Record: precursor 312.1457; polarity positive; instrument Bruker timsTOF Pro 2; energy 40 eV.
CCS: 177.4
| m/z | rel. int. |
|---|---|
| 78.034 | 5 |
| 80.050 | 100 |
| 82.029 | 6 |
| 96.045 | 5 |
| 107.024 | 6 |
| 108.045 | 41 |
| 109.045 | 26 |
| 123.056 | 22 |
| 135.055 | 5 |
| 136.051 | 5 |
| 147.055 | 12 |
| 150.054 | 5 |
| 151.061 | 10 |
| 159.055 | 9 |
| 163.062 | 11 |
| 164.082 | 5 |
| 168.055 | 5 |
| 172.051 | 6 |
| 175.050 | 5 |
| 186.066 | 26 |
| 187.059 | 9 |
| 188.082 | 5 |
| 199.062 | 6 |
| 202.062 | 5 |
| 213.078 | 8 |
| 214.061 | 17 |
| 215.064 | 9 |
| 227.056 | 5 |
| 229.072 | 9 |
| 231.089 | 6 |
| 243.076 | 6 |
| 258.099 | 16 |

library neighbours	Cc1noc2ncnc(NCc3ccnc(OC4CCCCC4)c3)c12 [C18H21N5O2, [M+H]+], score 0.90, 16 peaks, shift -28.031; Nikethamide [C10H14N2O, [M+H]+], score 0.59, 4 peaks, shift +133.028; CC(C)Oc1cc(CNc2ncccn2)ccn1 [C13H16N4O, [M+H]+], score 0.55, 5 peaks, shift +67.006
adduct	[M+H]+
formula	C16H17N5O2
fragments	258.099 C12H12N5O2+, 243.076 C11H9N5O2+, 163.062 C7H7N4O+, 151.061 C6H7N4O+, 147.055 C8H7N2O+, 123.056 C6H7N2O+, 108.045 C6H6NO+, 80.050 C5H6N+
smiles	Cc1noc2ncnc(NCc3ccnc(OCC4CC4)c3)c12
